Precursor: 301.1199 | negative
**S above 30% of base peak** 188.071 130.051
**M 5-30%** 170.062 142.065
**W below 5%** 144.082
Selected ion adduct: [M-H]-
Possible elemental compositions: C16H18N2O4 (+1.7 ppm), C12H25F2O2PS (-3.0 ppm), C14H15FN6O (-6.5 ppm), C9H15FN8O3 (+6.8 ppm), C12H24ClFO5 (-8.1 ppm); 41 CHNOPSFCl formulas within 10 ppm
So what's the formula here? C16H18N2O4
Which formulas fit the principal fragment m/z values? 170.062 C11H8NO-, 142.065 C10H8N-, 130.051 C5H8NO3-
Propose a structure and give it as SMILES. O=C(O)C1COCCN1C(=O)CCc1ccc2[nH]ccc2c1
Structure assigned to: 4-[3-(1H-indol-5-yl)propanoyl]morpholine-3-carboxylic acid
Instrument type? Bruker timsTOF Pro 2
CE: 40 eV
Collision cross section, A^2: 178.8
